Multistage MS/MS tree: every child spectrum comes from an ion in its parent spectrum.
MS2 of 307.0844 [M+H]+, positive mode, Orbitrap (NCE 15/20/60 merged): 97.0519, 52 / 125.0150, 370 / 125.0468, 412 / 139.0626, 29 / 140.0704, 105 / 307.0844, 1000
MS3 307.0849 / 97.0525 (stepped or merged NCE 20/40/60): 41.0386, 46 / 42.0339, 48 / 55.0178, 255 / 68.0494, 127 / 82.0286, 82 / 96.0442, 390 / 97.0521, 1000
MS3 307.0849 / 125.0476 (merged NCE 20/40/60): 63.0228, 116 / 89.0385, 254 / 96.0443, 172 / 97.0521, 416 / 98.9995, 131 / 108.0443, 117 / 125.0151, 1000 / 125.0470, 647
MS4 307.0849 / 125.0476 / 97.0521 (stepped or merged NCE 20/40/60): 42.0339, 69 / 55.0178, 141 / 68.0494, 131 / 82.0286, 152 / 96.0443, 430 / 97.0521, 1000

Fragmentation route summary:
C15H16ClN2O3+, minus C10H9ClNO2 gives C5H7NO+
FORMULA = C15H15ClN2O3
SMILES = COc1cn(C)c(C(=O)NCc2ccc(Cl)cc2)cc1=O
